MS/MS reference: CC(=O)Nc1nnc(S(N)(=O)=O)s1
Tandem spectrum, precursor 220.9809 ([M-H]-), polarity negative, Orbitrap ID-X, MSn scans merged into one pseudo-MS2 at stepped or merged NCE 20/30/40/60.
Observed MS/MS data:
1) Mz=41.0141, int=0.141
2) Mz=57.9752, int=0.431
3) Mz=61.9701, int=0.190, id=NOS-
4) Mz=63.9619, int=0.071, id=O2S-
5) Mz=72.9863, int=0.021
6) Mz=79.9807, int=0.209, id=H2NO2S-
7) Mz=83.0246, int=1.000
8) Mz=220.9802, int=0.618, id=C4H5N4O3S2-
